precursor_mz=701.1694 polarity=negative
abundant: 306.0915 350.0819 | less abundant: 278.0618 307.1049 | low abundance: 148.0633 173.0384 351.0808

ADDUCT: [2M-H]-
FORMULA: C15H17N3O5S
FRAGMENTS: 350.0819 C15H16N3O5S-, 306.0915 C14H16N3O3S-
SMILES: CCn1cc(S(=O)(=O)N(C)c2ccc(C(N)=O)cc2)cc1C(=O)O
INSTRUMENT: Bruker timsTOF Pro 2
COLLISION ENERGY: 40 eV
CCS: 244.6
